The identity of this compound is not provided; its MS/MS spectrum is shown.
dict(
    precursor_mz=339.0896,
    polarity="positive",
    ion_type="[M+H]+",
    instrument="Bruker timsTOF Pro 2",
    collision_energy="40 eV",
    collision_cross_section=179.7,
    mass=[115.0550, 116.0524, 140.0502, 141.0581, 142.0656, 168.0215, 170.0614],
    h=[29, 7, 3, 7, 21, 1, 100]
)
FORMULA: C19H15ClN2O2
SMILES: N#CC1(c2ccc(C(=O)N3CCOc4ccc(Cl)cc43)cc2)CC1
